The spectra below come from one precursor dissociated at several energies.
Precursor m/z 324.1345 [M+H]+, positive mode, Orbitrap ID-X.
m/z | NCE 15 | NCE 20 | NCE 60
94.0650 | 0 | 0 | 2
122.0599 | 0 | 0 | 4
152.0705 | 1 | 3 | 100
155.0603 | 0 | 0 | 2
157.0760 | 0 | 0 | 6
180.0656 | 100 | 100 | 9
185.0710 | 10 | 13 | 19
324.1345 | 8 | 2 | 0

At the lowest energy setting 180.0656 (C9H10NO3+) is the base peak; at the highest, 152.0705 (C8H10NO2+) is.
Fragments	185.0710 C11H9N2O+; 180.0656 C9H10NO3+; 152.0705 C8H10NO2+
Formula	C18H17N3O3
Smiles	Cc1cc(=O)c(OCC(=O)Nc2cccc3cccnc23)cn1C
